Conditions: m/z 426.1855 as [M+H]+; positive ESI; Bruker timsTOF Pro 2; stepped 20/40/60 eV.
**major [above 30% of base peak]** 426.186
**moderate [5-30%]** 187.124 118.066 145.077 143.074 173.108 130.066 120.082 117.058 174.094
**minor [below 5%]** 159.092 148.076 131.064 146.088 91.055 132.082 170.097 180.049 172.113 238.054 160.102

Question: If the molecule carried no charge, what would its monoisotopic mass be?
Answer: 425.1773
Question: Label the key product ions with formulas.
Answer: 187.124 C12H15N2+; 173.108 C11H13N2+; 145.077 C9H9N2+; 143.074 C10H9N+; 130.066 C9H8N+; 120.082 C8H10N+; 118.066 C8H8N+; 117.058 C8H7N+
Question: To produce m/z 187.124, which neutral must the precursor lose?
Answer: C11H13NO3S
Question: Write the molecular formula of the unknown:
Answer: C23H27N3O3S
Question: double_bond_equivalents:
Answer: 12
Question: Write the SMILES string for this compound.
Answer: CC(=O)N1c2ccc(S(=O)(=O)N3CC4CCCN4Cc4ccccc43)cc2CC1C
